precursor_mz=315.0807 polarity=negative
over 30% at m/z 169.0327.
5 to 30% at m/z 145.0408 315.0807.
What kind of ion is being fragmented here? [M-H]-. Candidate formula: C16H16N2O3S. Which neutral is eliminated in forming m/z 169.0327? C8H6N2O. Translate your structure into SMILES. Cc1ccc(S(=O)(=O)N2CC(=O)Nc3ccccc32)cc1C. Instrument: Orbitrap ID-X. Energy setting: NCE 15%.
